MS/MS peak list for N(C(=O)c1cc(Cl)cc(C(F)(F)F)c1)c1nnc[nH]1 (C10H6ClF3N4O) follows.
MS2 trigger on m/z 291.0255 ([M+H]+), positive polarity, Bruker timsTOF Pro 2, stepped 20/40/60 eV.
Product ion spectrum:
# Large (>30%)
178.9877 [C7H3ClF3+], 206.9831 [C8H3ClF3O+], 273.0157 [C10H5ClF3N4+], 291.0265 [C10H7ClF3N4O+]
# Medium (5-30%)
144.0189, 204.9907
# Small (<5%)
128.9910, 143.0107 [C7H2F3+], 158.9817, 170.0221 [C8H3F3N+], 245.0097, 271.0201 [C10H6ClF2N4O+]
